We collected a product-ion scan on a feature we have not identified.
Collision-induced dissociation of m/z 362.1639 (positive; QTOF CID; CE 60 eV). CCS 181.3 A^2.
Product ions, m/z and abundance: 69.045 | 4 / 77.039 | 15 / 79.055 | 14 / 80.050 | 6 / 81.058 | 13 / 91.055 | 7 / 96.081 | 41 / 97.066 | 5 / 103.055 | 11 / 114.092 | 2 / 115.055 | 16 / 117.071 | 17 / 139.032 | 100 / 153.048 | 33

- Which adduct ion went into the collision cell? [M+H]+
- Deduce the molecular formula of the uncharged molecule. C19H24ClN3O2
- Annotated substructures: amide, alcohol, benzene ring, imidazole, aryl chloride
- Connectivity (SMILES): Cc1ccc(CCC(=O)NC2CC(Cn3ccnc3)CC2O)cc1Cl
